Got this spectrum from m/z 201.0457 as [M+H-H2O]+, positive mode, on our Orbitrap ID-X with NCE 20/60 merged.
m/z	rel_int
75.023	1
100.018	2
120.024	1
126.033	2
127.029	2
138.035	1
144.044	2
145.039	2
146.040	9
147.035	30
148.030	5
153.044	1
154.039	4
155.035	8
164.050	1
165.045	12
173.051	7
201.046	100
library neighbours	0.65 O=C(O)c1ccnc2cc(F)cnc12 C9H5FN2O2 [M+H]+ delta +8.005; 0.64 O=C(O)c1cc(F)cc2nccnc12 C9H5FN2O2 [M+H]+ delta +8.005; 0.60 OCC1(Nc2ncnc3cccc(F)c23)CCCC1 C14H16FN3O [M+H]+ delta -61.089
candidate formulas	C11H7FN2O2 (-0.8 ppm), C12H11O2P (-3.1 ppm), C14H6N2O (+4.5 ppm); 6 CHNOPSFCl formulas within 5 ppm
formula	C11H7FN2O2
fragments	173.051 C10H6FN2+
neutral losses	CO (carbon monoxide) to 173.051
smiles	O=C(O)c1c(F)cccc1-c1ncccn1
name	2-fluoro-6-(pyrimidin-2-yl)benzoic acid
